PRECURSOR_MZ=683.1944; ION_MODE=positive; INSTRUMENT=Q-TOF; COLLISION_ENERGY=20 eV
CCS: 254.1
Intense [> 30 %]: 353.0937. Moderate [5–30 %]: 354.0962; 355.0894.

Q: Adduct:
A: [2M+Na]+
Q: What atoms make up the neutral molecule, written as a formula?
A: C17H18N2O3S
